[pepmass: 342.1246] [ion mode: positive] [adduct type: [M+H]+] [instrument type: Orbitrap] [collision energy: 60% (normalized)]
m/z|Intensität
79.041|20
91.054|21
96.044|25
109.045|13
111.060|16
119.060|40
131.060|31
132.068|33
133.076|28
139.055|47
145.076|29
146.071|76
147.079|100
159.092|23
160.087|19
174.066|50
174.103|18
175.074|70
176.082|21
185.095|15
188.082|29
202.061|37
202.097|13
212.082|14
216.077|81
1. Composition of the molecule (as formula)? C18H16FN3O3
2. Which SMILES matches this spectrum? Cc1nc2ccccn2c(=O)c1NC(=O)C(C)Oc1ccccc1F
